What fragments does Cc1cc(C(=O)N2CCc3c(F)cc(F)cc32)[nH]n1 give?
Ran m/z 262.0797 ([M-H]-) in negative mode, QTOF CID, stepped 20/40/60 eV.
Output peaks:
s [> 30 %] | 262.081; 154.048; 152.032
m [5–30 %] | 132.026; 127.037
w [≤ 5 %] | 242.073; 217.059; 114.035; 112.019; 107.030; 87.024; 81.046
